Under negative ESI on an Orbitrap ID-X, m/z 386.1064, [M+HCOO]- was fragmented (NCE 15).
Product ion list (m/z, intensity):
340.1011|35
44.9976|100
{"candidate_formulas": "C19H19NO3S (-1.1 ppm), C8H19ClF3N5O4 (+1.3 ppm), C12H19N7OS2 (-3.1 ppm); 33 CHNOPSFCl formulas within 5 ppm", "formula": "C19H19NO3S", "neutral_losses": "CH2O2 (formic acid from the adduct) to 340.1011", "groups": "amide; alcohol; benzene ring; furan; thiophene", "smiles": "c1cscc1-c1ccc(C(O)CNC(=O)c2cc(C)oc2C)cc1"}
